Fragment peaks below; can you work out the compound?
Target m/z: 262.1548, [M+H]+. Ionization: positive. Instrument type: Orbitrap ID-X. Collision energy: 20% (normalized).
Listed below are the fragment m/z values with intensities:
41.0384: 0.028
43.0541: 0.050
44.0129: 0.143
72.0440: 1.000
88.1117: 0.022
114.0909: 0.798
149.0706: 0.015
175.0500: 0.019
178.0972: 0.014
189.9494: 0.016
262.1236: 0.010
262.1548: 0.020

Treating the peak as [M+H]+ leaves a neutral of 262.1548 - 1.0073 = 261.1475 Da.
4 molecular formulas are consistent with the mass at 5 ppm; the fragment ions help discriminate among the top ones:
C14H19N3O2 -0.8 ppm, 99%
C9H20ClN7 +2.5 ppm, 6%
C7H19N9S -3.4 ppm, 5%
C9H19F4N3O +4.2 ppm, 3%
The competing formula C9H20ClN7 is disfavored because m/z 72.0440, explained by C14H19N3O2 as C3H6NO+, is not a subformula ion of it.
Top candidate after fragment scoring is C14H19N3O2 at -0.8 ppm with RDBE 7.
Fragment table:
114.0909 C6H12NO+, loss of C8H8N2O
72.0440 C3H6NO+, loss of C11H14N2O
44.0129 CH2NO+, loss of C13H18N2O
43.0541 C3H7+, loss of C11H13N3O2
For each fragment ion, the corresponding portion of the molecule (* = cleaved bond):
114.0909 *C(=O)N(CC)C(C)C
72.0440 *C(=O)N(*)CC
Assigned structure CCN(C(=O)NCc1noc2ccccc12)C(C)C; molecular formula C14H19N3O2.
